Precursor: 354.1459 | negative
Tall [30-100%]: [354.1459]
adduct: [M-H]-
candidate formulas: C19H21N3O4 (-0.1 ppm), C19H27ClFNS (-1.4 ppm), C11H25N5O6S (+1.8 ppm), C17H26NO5P (-4.7 ppm), C10H20F3N9S (+4.9 ppm); 30 CHNOPSFCl formulas within 5 ppm
formula: C19H21N3O4
instrument: Orbitrap ID-X
collision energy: NCE 20%
